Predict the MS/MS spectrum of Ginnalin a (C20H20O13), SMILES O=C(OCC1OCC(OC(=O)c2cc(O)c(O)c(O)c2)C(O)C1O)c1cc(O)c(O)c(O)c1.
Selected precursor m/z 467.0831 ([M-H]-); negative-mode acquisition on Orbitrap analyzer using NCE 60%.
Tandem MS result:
intense at m/z 123.0087 [C6H3O3-] 124.0164 [C6H4O3-] 125.0243 [C6H5O3-] 169.0142 [C7H5O5-].
moderate at m/z 107.0137 [C6H3O2-] 140.0115 [C6H4O4-] 151.0036 [C7H3O4-] 168.0064 [C7H4O5-].
